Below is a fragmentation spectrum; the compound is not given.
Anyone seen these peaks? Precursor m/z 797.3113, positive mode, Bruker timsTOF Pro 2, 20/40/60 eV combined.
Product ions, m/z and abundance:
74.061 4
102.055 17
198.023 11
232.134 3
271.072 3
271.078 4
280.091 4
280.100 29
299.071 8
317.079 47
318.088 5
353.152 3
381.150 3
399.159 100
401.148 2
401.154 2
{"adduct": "[2M+H]+", "formula": "C18H26N2O6S", "smiles": "CC(O)C(NC(=O)c1cccc(S(=O)(=O)N(C)C2CCCCC2)c1)C(=O)O"}
